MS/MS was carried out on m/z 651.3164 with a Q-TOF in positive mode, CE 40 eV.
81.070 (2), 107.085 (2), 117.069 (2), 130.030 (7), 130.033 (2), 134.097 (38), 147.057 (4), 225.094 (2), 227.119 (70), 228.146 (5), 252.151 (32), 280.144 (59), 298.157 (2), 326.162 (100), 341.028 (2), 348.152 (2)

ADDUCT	[2M+H]+
FORMULA	C17H19N5O2
FRAGMENTS	326.162 C17H20N5O2+, 227.119 C14H15N2O+, 147.057 C8H7N2O+, 134.097 C9H12N+, 130.030 C8H4NO+
SMILES	N#Cc1cccc(C(=O)NC2CCCCC2n2cc(CO)nn2)c1
NAME	3-cyano-N-[(1S,2R)-2-[4-(hydroxymethyl)-1H-1,2,3-triazol-1-yl]cyclohexyl]benzamide
